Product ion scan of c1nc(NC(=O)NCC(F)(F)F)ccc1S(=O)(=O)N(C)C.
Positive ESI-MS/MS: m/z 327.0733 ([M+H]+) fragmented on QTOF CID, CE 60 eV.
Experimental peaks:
dominant, > 30 % at m/z 94.0530 [C5H6N2+]; 120.0325; 78.0345.
intermediate, 5–30 % at m/z 111.0560; 93.0452 [C5H5N2+]; 109.0403; 77.0263; 83.0608; 108.0121 [C2H6NO2S+]; 137.0356; 108.0328; 92.0372 [C5H4N2+]; 106.0104 [C3H2F2NO+].
minor, ≤ 5 % at m/z 136.0272; 100.0369 [C2H5F3N+]; 76.0190; 159.0233; 81.0449; 110.0480; 80.0318 [C2H4F2N+].
